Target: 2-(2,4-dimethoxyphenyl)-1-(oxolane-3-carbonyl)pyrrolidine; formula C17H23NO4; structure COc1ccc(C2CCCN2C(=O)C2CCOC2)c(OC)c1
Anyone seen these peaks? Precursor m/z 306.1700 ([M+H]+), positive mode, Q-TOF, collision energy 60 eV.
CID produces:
mass: [70.0660, 77.0395, 91.0548, 103.0546, 105.0703, 115.0546, 116.0621, 117.0703, 121.0652, 129.0702, 131.0496, 133.0653, 137.0603, 144.0574, 145.0653, 159.0810, 160.0886, 161.0604, 175.0761, 176.0837]
intensity: [0.63, 0.28, 0.57, 0.21, 0.33, 0.36, 0.27, 0.35, 0.76, 0.18, 0.21, 0.45, 0.19, 0.24, 0.52, 0.17, 0.23, 1.00, 0.27, 0.30]
ion: ["C4H8N+", "C6H5+", "C7H7+", "C8H7+", "C8H9+", "C9H7+", "C9H8+", "C9H9+", "C8H9O+", "C10H9+", "C9H7O+", "C9H9O+", "C8H9O2+", "C10H8O+", "C10H9O+", "C11H11O+", "C11H12O+", "C10H9O2+", "C11H11O2+", "C11H12O2+"]
